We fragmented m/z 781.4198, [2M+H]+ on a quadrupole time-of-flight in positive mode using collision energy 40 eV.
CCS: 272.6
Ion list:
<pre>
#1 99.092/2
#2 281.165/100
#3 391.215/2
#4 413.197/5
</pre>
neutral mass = 390.2056
precursor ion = C46H53N8O4+
formula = C23H26N4O2
rdbe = 13
smiles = CC(C(=O)N1CCN(C)C(c2nc(C3CC3)no2)C1)c1ccc2ccccc2c1
